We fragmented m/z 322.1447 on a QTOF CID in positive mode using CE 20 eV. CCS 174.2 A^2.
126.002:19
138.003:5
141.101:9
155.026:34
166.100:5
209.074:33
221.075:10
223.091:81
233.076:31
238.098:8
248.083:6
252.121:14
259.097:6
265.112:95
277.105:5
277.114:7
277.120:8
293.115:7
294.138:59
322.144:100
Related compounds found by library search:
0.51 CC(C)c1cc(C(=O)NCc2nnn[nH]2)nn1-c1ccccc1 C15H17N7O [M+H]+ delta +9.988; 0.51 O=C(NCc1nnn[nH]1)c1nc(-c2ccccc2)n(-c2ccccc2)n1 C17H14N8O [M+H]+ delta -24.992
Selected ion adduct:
[M+H]+
Predicted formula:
C13H19N7OS
Top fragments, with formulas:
293.115 C12H17N6OS+; 277.120 C12H17N6S+; 238.098 C11H16N3OS+; 209.074 C10H13N2OS+; 155.026 C6H7N2OS+; 126.002 C5H4NOS+
Structure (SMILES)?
NCCc1nc(C(=O)N2CCCC(Cc3nnn[nH]3)C2)cs1
